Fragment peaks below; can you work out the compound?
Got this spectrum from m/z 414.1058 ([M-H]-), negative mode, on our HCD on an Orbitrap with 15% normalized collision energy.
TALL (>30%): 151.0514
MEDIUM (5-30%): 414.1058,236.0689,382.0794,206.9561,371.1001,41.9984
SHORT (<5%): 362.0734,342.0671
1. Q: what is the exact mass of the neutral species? 415.1144
2. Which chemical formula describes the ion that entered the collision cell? C21H15F3N3O3-
3. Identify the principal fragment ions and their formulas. 382.0794 C20H11F3N3O2-, 362.0734 C20H10F2N3O2-, 236.0689 C13H9F3N-, 151.0514 C7H7N2O2-, 41.9984 CNO-
4. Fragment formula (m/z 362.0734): C20H10F2N3O2-
5. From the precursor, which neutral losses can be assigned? CH4O (methanol) to 382.0794
6. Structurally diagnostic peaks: 41.9984 = cyanate
7. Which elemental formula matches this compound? C21H16F3N3O3
8. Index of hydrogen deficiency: 14
9. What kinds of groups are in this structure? amide, imide, methoxy, urea, benzene ring, pyridine, trifluoromethyl
10. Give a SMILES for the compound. COc1ccncc1C(=O)NC(=O)Nc1ccc(-c2ccccc2)c(C(F)(F)F)c1
11. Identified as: S1P1 Agonist III
